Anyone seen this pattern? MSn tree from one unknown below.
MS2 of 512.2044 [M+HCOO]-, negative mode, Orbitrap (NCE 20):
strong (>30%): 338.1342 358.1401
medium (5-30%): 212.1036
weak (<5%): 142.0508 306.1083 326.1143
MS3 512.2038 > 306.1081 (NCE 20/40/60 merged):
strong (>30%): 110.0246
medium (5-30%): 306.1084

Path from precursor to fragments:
C23H31FN3O9- -(C9H15FO4)-> C14H16N3O5-
Formula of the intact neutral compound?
C22H30FN3O7
What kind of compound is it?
Peptidomimetics / Hybrid peptides
2D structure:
COC(=O)CC(NC(=O)C(C)NC(=O)C(NC(=O)OCc1ccccc1)C(C)C)C(=O)CF
